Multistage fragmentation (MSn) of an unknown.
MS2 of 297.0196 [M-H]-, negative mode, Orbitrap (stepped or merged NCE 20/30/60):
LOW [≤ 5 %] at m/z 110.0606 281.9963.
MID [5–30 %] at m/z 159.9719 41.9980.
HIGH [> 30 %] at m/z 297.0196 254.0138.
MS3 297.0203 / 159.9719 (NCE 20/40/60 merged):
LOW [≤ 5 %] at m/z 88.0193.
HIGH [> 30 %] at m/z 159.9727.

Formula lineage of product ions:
C13H11Cl2N2O2-, minus C7H7NO2 gives C6H4Cl2N-
1. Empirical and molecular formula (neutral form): C13H12Cl2N2O2
2. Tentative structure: O=C1N(c2cc(Cl)cc(Cl)c2)C(=O)NC1(C)C1CC1
